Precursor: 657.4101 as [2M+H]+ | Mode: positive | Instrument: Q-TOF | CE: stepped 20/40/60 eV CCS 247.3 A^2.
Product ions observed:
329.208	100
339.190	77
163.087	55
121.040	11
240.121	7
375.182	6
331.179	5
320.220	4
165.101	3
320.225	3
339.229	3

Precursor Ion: C34H49N12O2+
Formula: C17H24N6O
Rdbe: 9
Name: N-(propan-2-yl)-5-{4-[(1H-1,2,3-triazol-1-yl)methyl]piperidine-1-carbonyl}pyridin-2-amine
Smiles: CC(C)Nc1ccc(C(=O)N2CCC(Cn3ccnn3)CC2)cn1
